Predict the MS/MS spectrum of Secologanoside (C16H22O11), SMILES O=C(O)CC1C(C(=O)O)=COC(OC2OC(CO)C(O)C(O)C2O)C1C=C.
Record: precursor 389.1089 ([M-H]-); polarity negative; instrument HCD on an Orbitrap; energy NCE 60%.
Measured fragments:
{"moz": [69.0343, 59.0135, 95.0500, 71.0135, 121.0656, 85.0292, 106.0421, 123.0449, 89.0241, 113.0242, 101.0241, 95.0136, 121.0293, 139.0035, 67.0186, 41.0030],
 "abundance": [999, 802, 247, 215, 110, 65, 62, 60, 40, 34, 34, 33, 32, 22, 22, 21],
 "ann": ["C4H5O-", "C2H3O2-", "C6H7O-", "C3H3O2-", "C8H9O-", "C4H5O2-", "C7H6O-", "C7H7O2-", "C3H5O3-", "C5H5O3-", "C4H5O3-", "C5H3O2-", "C7H5O2-", "C6H3O4-", "C4H3O-", "C2HO-"]}
